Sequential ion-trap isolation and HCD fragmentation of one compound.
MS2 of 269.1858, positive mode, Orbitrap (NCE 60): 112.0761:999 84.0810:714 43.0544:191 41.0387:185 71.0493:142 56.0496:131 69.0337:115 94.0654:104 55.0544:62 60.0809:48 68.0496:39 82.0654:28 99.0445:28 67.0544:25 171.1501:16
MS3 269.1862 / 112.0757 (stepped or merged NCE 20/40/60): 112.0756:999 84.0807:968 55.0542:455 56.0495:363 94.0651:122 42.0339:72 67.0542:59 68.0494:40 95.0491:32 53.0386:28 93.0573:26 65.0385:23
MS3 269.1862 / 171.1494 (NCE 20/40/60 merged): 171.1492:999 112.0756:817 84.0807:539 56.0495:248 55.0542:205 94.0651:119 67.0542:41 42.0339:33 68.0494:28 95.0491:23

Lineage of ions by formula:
C14H25N2O3+, minus C8H15NO2 gives C6H10NO+
C14H25N2O3+, minus C5H6O2 gives C9H19N2O+
Question: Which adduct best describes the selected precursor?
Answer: [M+H]+
Question: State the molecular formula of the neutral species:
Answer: C14H24N2O3
Question: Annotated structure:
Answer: CCCNC(=O)C1CCN(C(=O)C2CCOC2)CC1
